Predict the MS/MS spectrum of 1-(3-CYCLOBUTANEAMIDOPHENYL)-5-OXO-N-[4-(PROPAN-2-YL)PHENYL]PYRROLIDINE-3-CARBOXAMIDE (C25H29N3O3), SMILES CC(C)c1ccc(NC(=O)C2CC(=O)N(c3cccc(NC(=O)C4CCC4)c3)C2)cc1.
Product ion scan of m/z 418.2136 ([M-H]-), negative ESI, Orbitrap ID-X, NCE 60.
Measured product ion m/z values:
high (30-100%): m/z 188.1082 [C12H14NO-] / 216.1032 [C13H14NO2-]
mid (5-30%): m/z 201.1037 [C12H13N2O-] / 134.0610 [C8H8NO-] / 134.0974 [C9H12N-] / 173.0724 [C10H9N2O-] / 188.0715 [C11H10NO2-]
low (0-5%): m/z 216.0664 [C12H10NO3-]
